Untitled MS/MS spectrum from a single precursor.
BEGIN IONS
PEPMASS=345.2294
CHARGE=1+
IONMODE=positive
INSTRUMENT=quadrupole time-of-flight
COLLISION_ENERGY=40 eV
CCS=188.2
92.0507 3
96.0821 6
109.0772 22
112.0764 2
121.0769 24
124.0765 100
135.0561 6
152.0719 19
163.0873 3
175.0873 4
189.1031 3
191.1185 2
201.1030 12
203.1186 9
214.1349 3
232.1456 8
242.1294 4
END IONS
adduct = [M+H]+
formula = C19H28N4O2
smiles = Cc1cccc(NC(=O)C2CCCN(CC(=O)NC(C)C3CC3)C2)n1
